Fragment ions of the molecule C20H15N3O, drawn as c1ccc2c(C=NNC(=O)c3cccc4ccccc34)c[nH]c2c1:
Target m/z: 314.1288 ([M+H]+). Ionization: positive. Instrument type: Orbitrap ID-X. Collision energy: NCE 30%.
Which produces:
(129.0699 3) (C10H9+)
(143.0604 50) (C9H7N2+)
(155.0492 100) (C11H7O+)
(172.0759 5) (C11H10NO+)
(186.0662 3) (C10H8N3O+)
(314.1290 5) (C20H16N3O+)
